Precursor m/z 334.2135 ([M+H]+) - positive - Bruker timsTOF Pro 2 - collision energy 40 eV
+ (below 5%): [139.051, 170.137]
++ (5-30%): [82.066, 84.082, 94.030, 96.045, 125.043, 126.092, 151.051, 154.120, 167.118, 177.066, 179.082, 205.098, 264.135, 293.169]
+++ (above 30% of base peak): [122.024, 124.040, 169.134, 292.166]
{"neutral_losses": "C3H6 (propene) to 292.166", "formula": "C18H27N3O3", "smiles": "CC(C)Oc1cncc(C(=O)N2CCC(N3CCOCC3)C2C)c1"}
